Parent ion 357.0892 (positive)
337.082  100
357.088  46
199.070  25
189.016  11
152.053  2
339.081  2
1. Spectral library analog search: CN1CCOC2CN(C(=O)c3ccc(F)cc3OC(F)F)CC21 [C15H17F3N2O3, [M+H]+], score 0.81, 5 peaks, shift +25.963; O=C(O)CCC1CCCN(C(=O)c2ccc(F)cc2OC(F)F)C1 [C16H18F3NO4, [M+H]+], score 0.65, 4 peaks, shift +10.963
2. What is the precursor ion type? [M+H]+
3. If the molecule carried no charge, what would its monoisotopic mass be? 356.0806
4. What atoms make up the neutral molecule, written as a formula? C16H15F3N2O2S
5. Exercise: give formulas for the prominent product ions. 337.082 C16H15F2N2O2S+, 189.016 C8H4F3O2+
6. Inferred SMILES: O=C(c1c(F)cccc1OC(F)F)N1CCC(c2nccs2)CC1
7. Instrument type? Bruker timsTOF Pro 2
8. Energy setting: 20 eV
9. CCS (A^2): 168.9
